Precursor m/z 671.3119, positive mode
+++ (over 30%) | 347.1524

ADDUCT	[2M+Na]+
FORMULA	C15H24N4O2S
INSTRUMENT	Bruker timsTOF Pro 2
COLLISION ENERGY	40 eV
CCS	259.5
